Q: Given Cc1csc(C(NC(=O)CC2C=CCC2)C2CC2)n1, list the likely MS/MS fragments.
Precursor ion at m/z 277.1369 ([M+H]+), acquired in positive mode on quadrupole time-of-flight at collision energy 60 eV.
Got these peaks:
152.053 13 C8H10NS+
150.038 43 C8H8NS+
137.030 100 C7H7NS+
136.022 13 C7H6NS+
118.065 10 C8H8N+
113.029 17 C5H7NS+
112.022 22 C5H6NS+
72.003 10
Collision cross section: 164.1
